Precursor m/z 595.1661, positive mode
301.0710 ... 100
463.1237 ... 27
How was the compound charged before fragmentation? [M+H]+. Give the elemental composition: C27H30O15. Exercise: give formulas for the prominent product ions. 463.1237 C22H23O11+, 301.0710 C16H13O6+. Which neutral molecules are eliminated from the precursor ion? C5H8O4 (an anhydropentose) to 463.1237. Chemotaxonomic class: Coumarins and derivatives / Coumarin glycosides. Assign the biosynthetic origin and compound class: Shikimates and Phenylpropanoids / Coumarins. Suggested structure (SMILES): c1(O)cc(-c2cc(=O)oc3cc(OC)cc(OC4OC(COC5OCC(O)(CO)C5O)C(O)C(O)C4O)c23)ccc1O. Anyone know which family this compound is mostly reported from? Rubiaceae. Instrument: Orbitrap ID-X. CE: NCE 20.
